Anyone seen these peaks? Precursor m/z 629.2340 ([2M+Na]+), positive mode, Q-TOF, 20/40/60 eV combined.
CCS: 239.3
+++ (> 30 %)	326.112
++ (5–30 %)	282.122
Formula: C15H17N3O4. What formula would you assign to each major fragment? 326.112 C15H17N3NaO4+; 282.122 C14H17N3NaO2+. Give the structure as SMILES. Cc1nn(CC(=O)N2CC(O)CC2c2ccccc2)c(=O)o1.
